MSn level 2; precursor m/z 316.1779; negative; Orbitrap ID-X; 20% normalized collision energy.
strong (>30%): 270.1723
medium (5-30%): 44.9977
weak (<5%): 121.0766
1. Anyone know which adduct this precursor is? [M+HCOO]-
2. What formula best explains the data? C15H21N5
3. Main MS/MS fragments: 270.1723 C15H20N5-
4. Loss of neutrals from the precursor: CH2O2 (formic acid from the adduct) to 270.1723
5. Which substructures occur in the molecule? piperidine, imidazole, pyrimidine
6. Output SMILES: CCc1cc(N2CCC(c3ncc[nH]3)CC2)nc(C)n1
